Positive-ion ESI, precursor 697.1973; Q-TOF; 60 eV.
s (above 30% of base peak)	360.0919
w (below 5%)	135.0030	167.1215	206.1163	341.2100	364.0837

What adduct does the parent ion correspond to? [2M+Na]+. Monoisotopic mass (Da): 337.1038. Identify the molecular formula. C16H14F3N3O2. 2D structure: COc1cc(C(=O)N2CCC(C(F)(F)F)c3ccccc32)ncn1.
